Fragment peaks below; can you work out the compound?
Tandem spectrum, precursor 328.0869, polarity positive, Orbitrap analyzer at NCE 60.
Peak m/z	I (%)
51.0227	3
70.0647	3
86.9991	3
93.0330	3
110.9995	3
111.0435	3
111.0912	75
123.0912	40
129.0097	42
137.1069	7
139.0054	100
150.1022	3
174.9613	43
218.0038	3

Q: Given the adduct [M+H]+, what is the neutral mass? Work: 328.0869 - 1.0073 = 327.0796 Da.
34 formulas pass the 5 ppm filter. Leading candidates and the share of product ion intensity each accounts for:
C10H16F2N3O5P +0.2 ppm, 86%
C13H18N3O3PS -3.1 ppm, 86%
C14H15ClFN3O3 +3.1 ppm, 86%
C14H18ClN3O2S -3.7 ppm, 99%
C13H15FN3O4P +3.7 ppm, 87%
Annotation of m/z 174.9613 as C6H4ClO2S+ requires C14H18ClN3O2S; C13H15FN3O4P cannot supply it.
Scoring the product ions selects C14H18ClN3O2S (mass error -3.7 ppm, RDBE 7).
Top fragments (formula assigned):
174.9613 C6H4ClO2S+, loss of C8H15N3
150.1022 C8H12N3+, loss of C6H7ClO2S
137.1069 C8H13N2+, loss of C6H6ClNO2S
123.0912 C7H11N2+, loss of C7H8ClNO2S
111.0912 C6H11N2+, loss of C8H8ClNO2S
110.9995 C6H4Cl+, loss of C8H15N3O2S
Match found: C14H18ClN3O2S / Cc1nn(CCNS(=O)(=O)c2ccc(Cl)cc2)c(C)c1C
